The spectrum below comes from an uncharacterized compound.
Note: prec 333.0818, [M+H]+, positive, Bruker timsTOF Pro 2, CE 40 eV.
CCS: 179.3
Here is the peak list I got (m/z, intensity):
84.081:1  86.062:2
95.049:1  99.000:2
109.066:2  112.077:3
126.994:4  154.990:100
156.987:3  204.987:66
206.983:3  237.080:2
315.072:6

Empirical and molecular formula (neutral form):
C14H15ClF2N2O3
Enter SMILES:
O=C1CCCC(CNC(=O)c2ccc(OC(F)F)c(Cl)c2)N1
